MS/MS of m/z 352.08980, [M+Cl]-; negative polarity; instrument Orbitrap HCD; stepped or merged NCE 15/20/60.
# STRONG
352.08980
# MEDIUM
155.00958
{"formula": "C16H19N3O2S"}
